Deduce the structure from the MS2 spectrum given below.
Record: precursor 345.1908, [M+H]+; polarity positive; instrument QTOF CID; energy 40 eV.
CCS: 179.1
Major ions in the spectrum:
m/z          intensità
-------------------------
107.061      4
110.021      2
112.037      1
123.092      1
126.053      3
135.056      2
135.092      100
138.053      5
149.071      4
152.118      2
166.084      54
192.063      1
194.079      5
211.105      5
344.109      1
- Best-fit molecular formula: C16H23F3N4O
- Top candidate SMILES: O=C(NCc1[nH]nc2c1CCCC2)C1CCCN(CC(F)(F)F)C1
